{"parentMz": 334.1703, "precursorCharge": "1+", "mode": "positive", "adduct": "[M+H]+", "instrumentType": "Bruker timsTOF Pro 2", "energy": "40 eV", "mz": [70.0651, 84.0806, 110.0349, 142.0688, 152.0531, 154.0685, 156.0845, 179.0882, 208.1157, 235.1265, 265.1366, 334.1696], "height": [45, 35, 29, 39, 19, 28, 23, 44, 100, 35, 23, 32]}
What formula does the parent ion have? C16H24N5OS+. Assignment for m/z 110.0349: C4H4N3O+. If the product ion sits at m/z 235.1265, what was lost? C3H5N3O. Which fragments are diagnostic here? 84.0806 = tetrahydropyridinium (piperidine type). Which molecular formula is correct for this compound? C16H23N5OS. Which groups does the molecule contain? amide; piperidine; thiazole. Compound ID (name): 1-[2-(4-tert-butyl-1,3-thiazol-2-yl)piperidin-1-yl]-2-(1H-1,2,4-triazol-1-yl)ethan-1-one. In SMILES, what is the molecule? CC(C)(C)c1csc(C2CCCCN2C(=O)Cn2cncn2)n1.
